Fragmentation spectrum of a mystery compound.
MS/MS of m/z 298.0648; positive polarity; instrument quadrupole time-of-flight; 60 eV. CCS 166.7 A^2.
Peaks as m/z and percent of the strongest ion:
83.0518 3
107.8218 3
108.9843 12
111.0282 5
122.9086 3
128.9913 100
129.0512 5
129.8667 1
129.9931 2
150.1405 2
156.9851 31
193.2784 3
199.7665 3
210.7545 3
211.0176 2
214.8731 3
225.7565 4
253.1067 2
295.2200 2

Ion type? [M+H-NH3]+. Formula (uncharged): C14H16ClFN2O3. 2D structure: Clc1ccc(C(=O)N2CCCC2(COC)C(N)=O)cc1F.
